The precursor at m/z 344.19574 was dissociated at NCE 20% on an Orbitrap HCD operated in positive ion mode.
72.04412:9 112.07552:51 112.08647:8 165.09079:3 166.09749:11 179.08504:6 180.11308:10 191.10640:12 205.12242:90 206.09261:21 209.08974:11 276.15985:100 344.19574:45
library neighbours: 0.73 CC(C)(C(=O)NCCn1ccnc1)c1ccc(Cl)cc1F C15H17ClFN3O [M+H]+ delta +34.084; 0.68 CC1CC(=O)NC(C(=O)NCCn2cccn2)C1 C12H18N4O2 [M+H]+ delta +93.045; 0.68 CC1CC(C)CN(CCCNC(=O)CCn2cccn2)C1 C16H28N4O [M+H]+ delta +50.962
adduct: [M+H]+
candidate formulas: C14H26ClN7O (-0.8 ppm), C16H29ClF3NO (-1.5 ppm), C19H28ClF2N (+1.8 ppm), C19H25N3O3 (-3.3 ppm), C15H21N9O (+4.5 ppm); 18 CHNOPSFCl formulas within 5 ppm
formula: C19H25N3O3
precursor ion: C19H26N3O3+
fragments: 276.15985 C16H22NO3+; 206.09261 C10H12N3O2+; 205.12242 C13H17O2+; 191.10640 C12H15O2+; 112.07552 C6H10NO+
smiles: Cc1c(C)c2c(c(C)c1O)CCC(C)(C(=O)NCCn1cccn1)O2
